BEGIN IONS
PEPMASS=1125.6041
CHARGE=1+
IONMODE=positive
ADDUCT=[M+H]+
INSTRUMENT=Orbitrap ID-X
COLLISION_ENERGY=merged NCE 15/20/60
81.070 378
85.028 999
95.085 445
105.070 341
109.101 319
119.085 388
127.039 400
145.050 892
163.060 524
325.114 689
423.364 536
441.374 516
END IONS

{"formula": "C54H92O24", "rdbe": "9", "class": "Steroids and steroid derivatives / Steroidal glycosides", "np_class": "Terpenoids / Triterpenoids", "groups": "alcohol, glycoside, steroid-type tetracycle", "smiles": "CC(CCC(OC1OC(CO)C(O)C(O)C1OC1OC(CO)C(O)C(O)C1O)C(C)(C)O)C1CCC2(C)C3CC=C4C(CCC(OC5OC(COC6OC(CO)C(O)C(O)C6O)C(O)C(O)C5O)C4(C)C)C3(C)C(O)CC12C", "name": "Mogroside IV", "reported_from": "Siraitia grosvenorii, Siraitia siamensis"}
